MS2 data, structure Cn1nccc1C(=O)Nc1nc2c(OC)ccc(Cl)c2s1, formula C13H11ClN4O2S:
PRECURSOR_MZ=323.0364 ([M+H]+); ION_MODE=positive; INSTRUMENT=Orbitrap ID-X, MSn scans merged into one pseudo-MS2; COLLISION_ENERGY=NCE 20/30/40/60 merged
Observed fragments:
**M (5-30%)** 53.0021; 54.0337; 139.9896; 142.9589
**S (>30%)** 109.0394 [C5H5N2O+]; 225.9598 [C8H3ClN2O2S+]; 240.9834 [C9H6ClN2O2S+]; 323.0363 [C13H12ClN4O2S+]
